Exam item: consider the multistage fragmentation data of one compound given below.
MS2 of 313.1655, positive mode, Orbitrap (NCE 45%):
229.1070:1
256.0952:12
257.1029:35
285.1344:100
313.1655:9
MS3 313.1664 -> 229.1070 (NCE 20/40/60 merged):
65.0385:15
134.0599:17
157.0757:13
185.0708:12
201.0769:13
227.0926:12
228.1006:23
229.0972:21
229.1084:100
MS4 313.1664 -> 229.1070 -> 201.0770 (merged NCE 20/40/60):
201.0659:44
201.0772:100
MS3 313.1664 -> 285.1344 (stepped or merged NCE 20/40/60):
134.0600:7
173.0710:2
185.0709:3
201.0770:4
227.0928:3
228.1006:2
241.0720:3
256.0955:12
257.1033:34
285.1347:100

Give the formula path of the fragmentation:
C17H21N4O2+ -(C5H8O)-> C12H13N4O+ -(C2H4)-> C10H9N4O+
C17H21N4O2+ -(C2H4)-> C15H17N4O2+
- Precursor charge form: [M+H]+
- Provide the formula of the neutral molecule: C17H20N4O2
- Structure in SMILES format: n1(-c2ccc(OCC)cc2)nc2c(OCC)nnc(C)c2c1C
